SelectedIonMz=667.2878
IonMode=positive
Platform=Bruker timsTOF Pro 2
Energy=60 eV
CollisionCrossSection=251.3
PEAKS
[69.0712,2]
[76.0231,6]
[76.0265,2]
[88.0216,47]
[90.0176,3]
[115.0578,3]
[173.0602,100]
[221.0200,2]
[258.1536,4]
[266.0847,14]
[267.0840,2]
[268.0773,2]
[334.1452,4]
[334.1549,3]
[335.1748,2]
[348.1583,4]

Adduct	[2M+H]+
Formula	C18H23NO3S
Fragments	266.0847 C13H16NO3S+, 173.0602 C11H9O2+, 88.0216 C3H6NS+, 76.0231 C2H6NS+
Smiles	CCc1ccc2occ(C(=O)N3CCS(=O)C(C)(C)CC3)c2c1
